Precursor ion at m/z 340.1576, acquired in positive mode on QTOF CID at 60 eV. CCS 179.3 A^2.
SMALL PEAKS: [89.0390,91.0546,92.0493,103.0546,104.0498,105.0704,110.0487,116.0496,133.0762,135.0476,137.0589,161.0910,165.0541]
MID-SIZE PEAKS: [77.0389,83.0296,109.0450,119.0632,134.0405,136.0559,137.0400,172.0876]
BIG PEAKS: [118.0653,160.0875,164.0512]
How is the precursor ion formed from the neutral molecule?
[M+H]+
neutral_monoisotopic_mass:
339.1495
Elemental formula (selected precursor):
C18H19FN5O+
Annotated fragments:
164.0512 C9H7FNO+, 160.0875 C9H10N3+, 118.0653 C8H8N+, 109.0450 C7H6F+, 77.0389 C6H5+
m/z 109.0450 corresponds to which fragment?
C7H6F+
The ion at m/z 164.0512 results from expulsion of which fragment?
C9H12N4
Hallmark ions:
109.0450 = fluorobenzyl; 77.0389 = phenyl
Elemental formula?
C18H18FN5O
How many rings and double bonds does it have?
12
Substructures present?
amide, aniline nitrogen, benzene ring, aryl fluoride
Putative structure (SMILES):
Fc1cc(C(N)=O)c(NCc2nnc(-c3ccccc3)n2C)cc1C
